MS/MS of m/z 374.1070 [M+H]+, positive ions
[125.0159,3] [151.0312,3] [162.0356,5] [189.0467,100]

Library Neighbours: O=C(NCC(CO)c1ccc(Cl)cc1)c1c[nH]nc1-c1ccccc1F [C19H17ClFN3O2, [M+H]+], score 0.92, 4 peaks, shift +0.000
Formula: C19H17ClFN3O2
Smiles: O=C(NCC(CO)c1cccc(Cl)c1)c1c[nH]nc1-c1ccccc1F
Instrument: Bruker timsTOF Pro 2
Collision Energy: 40 eV
Ccs: 181.3
